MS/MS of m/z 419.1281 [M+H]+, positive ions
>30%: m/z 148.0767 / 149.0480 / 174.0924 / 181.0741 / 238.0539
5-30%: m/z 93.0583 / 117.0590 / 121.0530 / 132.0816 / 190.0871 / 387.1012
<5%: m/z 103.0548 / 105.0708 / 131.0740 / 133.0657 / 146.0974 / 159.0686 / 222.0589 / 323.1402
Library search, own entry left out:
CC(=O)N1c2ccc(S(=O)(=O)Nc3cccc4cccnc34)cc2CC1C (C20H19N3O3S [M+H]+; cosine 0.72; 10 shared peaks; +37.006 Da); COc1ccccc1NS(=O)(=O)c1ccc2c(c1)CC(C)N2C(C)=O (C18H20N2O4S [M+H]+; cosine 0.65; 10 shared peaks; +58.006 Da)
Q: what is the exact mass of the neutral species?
418.1199
Formula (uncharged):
C20H22N2O6S
Fragment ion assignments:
387.1012 C19H19N2O5S+, 238.0539 C11H12NO3S+, 174.0924 C11H12NO+, 149.0480 C8H7NO2+, 148.0767 C9H10NO+
Sum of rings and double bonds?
11
Identify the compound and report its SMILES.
COC(=O)c1ccc(C)c(NS(=O)(=O)c2ccc3c(c2)CC(C)N3C(C)=O)c1O
Which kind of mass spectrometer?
Bruker timsTOF Pro 2
CE:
stepped 20/40/60 eV
CCS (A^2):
192.3
